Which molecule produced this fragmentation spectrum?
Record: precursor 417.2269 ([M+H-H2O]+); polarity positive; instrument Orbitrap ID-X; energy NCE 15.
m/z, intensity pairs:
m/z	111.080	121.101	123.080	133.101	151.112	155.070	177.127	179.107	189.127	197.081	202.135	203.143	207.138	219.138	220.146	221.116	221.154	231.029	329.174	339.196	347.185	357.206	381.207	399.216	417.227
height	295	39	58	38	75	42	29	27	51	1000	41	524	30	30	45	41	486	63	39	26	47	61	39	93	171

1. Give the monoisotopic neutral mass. 434.2305
2. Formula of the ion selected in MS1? C24H33O6+
3. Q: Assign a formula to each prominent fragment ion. 399.216 C24H31O5+; 221.154 C14H21O2+; 203.143 C14H19O+; 197.081 C10H13O4+; 111.080 C7H11O+
4. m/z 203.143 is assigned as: C14H19O+
5. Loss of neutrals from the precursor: H2O (water) to 399.216
6. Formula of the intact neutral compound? C24H34O7
7. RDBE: 8
8. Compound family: Lipids and lipid-like molecules > Fatty Acyls > Fatty alcohols
9. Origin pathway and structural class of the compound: Polyketides > Linear polyketides
10. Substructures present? alcohol; methoxy; epoxide
11. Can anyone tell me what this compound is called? Verrucosidinol
12. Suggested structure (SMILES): COc1c(C)c(C(C)(O)C(O)C(C)=CC(C)=CC2(C)OC(C)C3(C)OC23)oc(=O)c1C
